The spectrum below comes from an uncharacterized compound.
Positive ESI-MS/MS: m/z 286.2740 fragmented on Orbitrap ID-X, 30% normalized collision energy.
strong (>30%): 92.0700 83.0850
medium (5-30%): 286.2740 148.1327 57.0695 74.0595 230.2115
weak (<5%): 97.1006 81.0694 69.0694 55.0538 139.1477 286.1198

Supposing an [M+H]+ ion, M works out to 286.2740 - 1.0073 = 285.2667 Da.
The 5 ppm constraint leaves C17H35NO2 alone (-0.2 ppm, RDBE 1).
Reading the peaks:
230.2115 C13H28NO2+, loss of butene (C4H8)
148.1327 C7H18NO2+, loss of C10H18
97.1006 C7H13+, loss of C10H23NO2
92.0700 C3H10NO2+, loss of C14H26
83.0850 C6H11+, loss of C11H25NO2
81.0694 C6H9+, loss of C11H27NO2
74.0595 C3H8NO+, loss of C14H28O
57.0695 C4H9+, loss of C13H27NO2; butyl cation
Result: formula C17H35NO2, SMILES CC1CCC(C(C)C)C(OCC(O)CNC(C)(C)C)C1
Exact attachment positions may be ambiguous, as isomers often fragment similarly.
